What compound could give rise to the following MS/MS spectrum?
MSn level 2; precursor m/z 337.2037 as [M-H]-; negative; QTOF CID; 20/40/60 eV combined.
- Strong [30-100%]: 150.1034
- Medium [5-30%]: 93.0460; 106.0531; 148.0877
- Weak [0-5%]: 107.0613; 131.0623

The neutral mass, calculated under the [M-H]- assumption, is 337.2037 + 1.0073 = 338.2110 Da.
For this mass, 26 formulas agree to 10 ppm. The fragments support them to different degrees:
C20H26N4O +0.9 ppm, 100%
C17H27FN4O2 -2.4 ppm, 100%
C18H31N2O2P -4.0 ppm, 100%
C13H23FN10 +5.5 ppm, 100%
Candidates C20H26N4O and C13H23FN10 share identical fragment coverage; final call C20H26N4O (+0.9 ppm, RDBE 10).
Fragment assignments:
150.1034 C8H12N3-, loss of C12H13NO
148.0877 C8H10N3-, loss of C12H15NO
106.0531 C6H6N2-, loss of C14H19N2O
93.0460 C5H5N2-, loss of C15H20N2O
Substructure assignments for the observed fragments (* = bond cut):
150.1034 *N1CCC(c2c[nH]cn2)CC1
148.0877 *N1CCC(c2c[nH]cn2)CC1
Pretty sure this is O=C(NC(c1ccccc1)C1CCC1)N1CCC(c2c[nH]cn2)CC1 - formula checks out as C20H26N4O.
